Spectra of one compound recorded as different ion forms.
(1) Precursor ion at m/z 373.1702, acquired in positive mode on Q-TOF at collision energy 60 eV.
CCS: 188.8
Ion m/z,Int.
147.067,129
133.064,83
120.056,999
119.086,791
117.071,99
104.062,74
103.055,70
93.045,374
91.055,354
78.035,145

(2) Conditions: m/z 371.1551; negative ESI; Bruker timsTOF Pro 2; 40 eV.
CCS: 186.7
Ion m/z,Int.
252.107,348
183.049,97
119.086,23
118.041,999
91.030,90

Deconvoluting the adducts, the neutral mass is 372.1629 from 373.1702 as [M+H]+; 372.1624 from 371.1551 as [M-H]-.
Q: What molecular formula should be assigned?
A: C19H24N4O2S
Q: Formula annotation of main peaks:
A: from the [M-H]- precursor, 252.107 C13H18NO2S-, 183.049 C9H11O2S-, 118.041 C6H4N3-
Q: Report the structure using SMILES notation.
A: CCCC(NS(=O)(=O)c1c(C)cc(C)cc1C)c1nnc2ccccn12
Q: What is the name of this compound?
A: 2,4,6-trimethyl-N-(1-{[1,2,4]triazolo[4,3-a]pyridin-3-yl}butyl)benzene-1-sulfonamide
